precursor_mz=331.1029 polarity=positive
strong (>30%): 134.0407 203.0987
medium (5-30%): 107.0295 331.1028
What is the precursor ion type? [M+H]+. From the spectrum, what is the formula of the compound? C16H15FN4OS. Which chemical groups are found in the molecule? amide; tertiary amine; nitrile; benzene ring; pyrrolidine; thiazole; aryl fluoride. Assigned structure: N#Cc1cc(F)ccc1CN1CCCC1C(=O)Nc1nccs1. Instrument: Bruker timsTOF Pro 2. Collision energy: 20/40/60 eV combined. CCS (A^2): 169.1.
